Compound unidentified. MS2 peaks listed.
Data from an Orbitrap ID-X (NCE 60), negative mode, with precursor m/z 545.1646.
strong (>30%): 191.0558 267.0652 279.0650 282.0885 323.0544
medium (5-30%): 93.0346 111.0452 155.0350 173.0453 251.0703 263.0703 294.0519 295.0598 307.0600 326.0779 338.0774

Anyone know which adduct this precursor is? [M-H]-. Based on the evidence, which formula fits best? C27H30O12. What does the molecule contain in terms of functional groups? carboxylic acid, ester, phenol, alcohol, methoxy, benzene ring. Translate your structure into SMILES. COc1cc(C2Oc3c(OC)cc(C=CC(=O)OC4CC(O)(C(=O)O)CC(O)C4O)cc3C2CO)ccc1O.
